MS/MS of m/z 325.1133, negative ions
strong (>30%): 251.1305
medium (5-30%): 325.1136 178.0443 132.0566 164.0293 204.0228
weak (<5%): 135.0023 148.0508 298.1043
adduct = [M-H]-
candidate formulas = C18H24Cl2O (+0.5 ppm), C17H18N4OS (+1.4 ppm), C12H22O10 (-2.2 ppm); 54 CHNOPSFCl formulas within 10 ppm
formula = C17H18N4OS
fragments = 178.0443 C8H8N3S-; 164.0293 C7H6N3S-; 132.0566 C7H6N3-
smiles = Cc1cccc(CNC(=O)CSc2nnc(C)c(C)c2C#N)c1
name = 2-[(4-cyano-5,6-dimethylpyridazin-3-yl)sulfanyl]-N-[(3-methylphenyl)methyl]acetamide
instrument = Bruker timsTOF Pro 2
collision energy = 20 eV
ccs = 175.5
